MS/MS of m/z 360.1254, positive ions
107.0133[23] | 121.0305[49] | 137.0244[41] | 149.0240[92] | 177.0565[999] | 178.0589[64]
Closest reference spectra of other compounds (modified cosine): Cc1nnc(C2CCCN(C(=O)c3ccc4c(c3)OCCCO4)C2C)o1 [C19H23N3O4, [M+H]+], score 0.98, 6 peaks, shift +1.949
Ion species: [M+H]+
Which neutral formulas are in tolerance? C19H18FNO5 (+3.4 ppm), C11H19F6NO5 (+3.8 ppm), C16H18N5O3P (+9.5 ppm); 85 CHNOPSFCl formulas within 10 ppm
Deduce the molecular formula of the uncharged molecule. C19H18FNO5
Substructures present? carboxylic acid; amide; benzene ring; aryl fluoride
Suggested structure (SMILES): O=C(NCC(C(=O)O)c1ccc(F)cc1)c1ccc2c(c1)OCCCO2
Instrument: Bruker timsTOF Pro 2
Energy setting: 20/40/60 eV combined
Collision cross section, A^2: 184.6
